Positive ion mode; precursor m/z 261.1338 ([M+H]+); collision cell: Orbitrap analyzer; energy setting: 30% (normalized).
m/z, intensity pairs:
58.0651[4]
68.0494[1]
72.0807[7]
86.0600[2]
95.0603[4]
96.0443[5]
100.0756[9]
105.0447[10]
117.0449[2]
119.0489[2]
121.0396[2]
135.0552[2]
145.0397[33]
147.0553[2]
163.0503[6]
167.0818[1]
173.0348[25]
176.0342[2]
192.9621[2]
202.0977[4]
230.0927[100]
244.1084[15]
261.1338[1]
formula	C13H16N4O2
smiles	C(C)(CNC(=O)c1cc(-c2ccccn2)no1)NC
